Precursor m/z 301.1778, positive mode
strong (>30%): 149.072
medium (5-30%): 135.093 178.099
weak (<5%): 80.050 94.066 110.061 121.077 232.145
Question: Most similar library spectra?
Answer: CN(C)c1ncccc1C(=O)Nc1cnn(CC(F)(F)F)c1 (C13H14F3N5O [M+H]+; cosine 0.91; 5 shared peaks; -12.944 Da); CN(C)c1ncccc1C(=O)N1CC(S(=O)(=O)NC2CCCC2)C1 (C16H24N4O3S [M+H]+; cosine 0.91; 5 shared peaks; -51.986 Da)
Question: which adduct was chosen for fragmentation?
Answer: [M+H]+
Question: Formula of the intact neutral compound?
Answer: C15H20N6O
Question: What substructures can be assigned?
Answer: amide; piperidine; pyrazole
Question: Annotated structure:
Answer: Cn1nc(C(=O)N2CCCC(n3ccnn3)C2)cc1C1CC1
Question: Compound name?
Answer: 1-(5-cyclopropyl-1-methyl-1H-pyrazole-3-carbonyl)-3-(1H-1,2,3-triazol-1-yl)piperidine
Question: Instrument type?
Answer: Bruker timsTOF Pro 2
Question: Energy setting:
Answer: 40 eV
